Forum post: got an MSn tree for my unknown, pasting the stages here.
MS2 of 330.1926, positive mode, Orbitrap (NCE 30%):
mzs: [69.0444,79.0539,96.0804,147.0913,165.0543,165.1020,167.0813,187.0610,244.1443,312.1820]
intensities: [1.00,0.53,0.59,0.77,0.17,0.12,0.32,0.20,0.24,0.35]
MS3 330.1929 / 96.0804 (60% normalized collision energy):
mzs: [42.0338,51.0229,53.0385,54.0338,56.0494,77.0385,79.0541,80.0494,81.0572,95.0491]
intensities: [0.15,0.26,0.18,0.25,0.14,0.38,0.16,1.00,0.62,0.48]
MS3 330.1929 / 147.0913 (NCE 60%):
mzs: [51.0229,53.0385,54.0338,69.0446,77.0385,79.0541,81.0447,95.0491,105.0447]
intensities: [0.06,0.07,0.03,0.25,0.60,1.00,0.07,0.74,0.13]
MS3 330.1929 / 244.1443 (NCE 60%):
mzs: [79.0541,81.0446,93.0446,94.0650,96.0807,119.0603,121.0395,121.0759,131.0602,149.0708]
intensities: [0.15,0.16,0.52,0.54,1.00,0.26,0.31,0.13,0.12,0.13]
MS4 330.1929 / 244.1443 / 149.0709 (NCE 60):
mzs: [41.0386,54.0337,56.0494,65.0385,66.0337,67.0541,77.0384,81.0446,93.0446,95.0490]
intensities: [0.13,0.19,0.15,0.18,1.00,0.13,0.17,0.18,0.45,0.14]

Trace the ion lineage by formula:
C17H24N5O2+, minus C11H14N4O2 gives C6H10N+
C17H24N5O2+, minus C8H13N3O2 gives C9H11N2+
C17H24N5O2+, minus C3H6N2O gives C14H18N3O+, minus C6H9N gives C8H9N2O+
{"adduct": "[M+H]+", "formula": "C17H23N5O2", "smiles": "O=C(NC1CC(Cn2cccn2)CC1O)c1[nH]ncc1C1CCC1"}
